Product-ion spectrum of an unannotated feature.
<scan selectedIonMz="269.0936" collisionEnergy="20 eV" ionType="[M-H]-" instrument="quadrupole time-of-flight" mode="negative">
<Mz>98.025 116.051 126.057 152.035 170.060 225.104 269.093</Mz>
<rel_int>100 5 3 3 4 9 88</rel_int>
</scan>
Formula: C15H14N2O3
Smiles: c1cc(C#C)cc(NC(=O)C(C)N2C(=O)CCC2=O)c1
